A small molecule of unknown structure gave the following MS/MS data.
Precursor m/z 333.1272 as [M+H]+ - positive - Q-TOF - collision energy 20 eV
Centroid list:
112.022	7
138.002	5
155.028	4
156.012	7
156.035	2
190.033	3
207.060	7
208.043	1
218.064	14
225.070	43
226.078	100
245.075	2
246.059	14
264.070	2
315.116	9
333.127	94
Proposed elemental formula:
C17H20N2O3S
Compound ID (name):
2-{2-[(4-methylphenoxy)methyl]-1,3-thiazol-4-yl}-N-[(1s,3s)-3-hydroxycyclobutyl]acetamide
Predicted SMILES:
Cc1ccc(OCc2nc(CC(=O)NC3CC(O)C3)cs2)cc1
